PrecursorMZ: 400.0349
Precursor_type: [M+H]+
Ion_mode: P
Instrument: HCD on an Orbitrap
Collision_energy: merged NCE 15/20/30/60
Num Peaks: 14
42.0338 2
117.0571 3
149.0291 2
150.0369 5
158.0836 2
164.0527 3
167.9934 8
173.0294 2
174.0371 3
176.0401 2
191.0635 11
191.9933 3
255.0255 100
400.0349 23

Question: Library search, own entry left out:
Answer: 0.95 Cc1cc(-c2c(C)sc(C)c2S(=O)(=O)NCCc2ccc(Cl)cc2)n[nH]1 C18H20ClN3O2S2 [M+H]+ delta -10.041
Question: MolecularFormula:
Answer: C16H15ClFN3O2S2
Question: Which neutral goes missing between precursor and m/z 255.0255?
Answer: C6H5ClFN
Question: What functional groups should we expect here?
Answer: aniline nitrogen, sulfonamide, benzene ring, thiophene, pyrazole, aryl fluoride, aryl chloride
Question: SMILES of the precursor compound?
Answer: Cc1cc(-c2c(C)sc(C)c2S(=O)(=O)Nc2ccc(F)c(Cl)c2)n[nH]1
